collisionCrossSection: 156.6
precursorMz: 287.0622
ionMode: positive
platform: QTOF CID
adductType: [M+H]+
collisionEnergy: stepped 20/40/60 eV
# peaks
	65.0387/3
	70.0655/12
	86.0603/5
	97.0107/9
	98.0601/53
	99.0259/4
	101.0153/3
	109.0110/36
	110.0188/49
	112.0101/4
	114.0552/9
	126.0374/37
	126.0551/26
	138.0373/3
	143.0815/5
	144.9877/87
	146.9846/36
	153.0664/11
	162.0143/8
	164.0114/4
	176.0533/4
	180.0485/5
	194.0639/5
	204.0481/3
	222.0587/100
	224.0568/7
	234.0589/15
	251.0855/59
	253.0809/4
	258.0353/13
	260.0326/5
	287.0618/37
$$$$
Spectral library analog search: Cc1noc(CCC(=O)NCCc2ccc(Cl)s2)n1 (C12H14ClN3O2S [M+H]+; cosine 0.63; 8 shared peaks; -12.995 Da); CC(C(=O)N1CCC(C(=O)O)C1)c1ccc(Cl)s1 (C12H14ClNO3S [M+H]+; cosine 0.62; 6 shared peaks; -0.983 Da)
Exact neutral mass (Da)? 286.0543
What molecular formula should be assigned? C12H15ClN2O2S
Give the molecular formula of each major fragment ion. 251.0855 C12H15N2O2S+; 222.0587 C11H12NO2S+; 144.9877 C6H6ClS+
Which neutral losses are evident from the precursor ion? ClH (hydrogen chloride) to 251.0855
Structural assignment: O=C1CCC(C(=O)NCCc2ccc(Cl)s2)CN1
